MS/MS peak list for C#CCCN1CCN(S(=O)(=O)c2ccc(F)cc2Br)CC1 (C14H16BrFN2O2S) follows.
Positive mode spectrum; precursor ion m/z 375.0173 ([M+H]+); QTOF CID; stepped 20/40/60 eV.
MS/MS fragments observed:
70.065 11 C4H8N+
84.068 4 C4H8N2+
97.076 5 C5H9N2+
99.092 100 C5H11N2+
334.985 8
375.018 40 C14H17BrFN2O2S+
